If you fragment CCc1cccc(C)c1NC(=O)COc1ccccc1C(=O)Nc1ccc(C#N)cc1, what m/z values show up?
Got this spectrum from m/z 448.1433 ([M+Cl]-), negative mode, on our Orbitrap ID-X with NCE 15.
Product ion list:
44.9978; 4
89.0238; 4
117.0452; 4
133.0288; 18
237.0658; 36
294.1121; 2
412.1646; 100
